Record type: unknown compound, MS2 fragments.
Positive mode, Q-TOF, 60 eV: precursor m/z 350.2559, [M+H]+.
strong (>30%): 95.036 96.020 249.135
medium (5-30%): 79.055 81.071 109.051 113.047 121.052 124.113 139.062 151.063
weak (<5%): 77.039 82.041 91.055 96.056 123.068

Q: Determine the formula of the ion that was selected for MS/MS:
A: C18H32N5O2+
Q: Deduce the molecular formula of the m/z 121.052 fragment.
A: C5H5N4+
Q: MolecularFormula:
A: C18H31N5O2
Q: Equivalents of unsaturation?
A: 6
Q: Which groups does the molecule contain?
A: amide; tertiary amine; morpholine
Q: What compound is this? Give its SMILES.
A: O1CC(CN(C)C)N(C(=O)c2ncn(C(C)(C)C)n2)CC12CCCC2
